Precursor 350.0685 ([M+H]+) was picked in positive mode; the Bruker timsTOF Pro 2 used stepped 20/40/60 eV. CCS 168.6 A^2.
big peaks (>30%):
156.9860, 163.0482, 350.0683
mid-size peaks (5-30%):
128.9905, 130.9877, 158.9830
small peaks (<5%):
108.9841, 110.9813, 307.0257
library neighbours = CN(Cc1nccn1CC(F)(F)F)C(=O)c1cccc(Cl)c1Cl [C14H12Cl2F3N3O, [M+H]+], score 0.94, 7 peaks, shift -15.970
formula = C14H12ClF4N3O
precursor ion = C14H13ClF4N3O+
fragments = 163.0482 C6H6F3N2+; 156.9860 C7H3ClFO+; 128.9905 C6H3ClF+; 108.9841 C6H2Cl+
smiles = CN(Cc1nccn1CC(F)(F)F)C(=O)c1ccc(F)cc1Cl
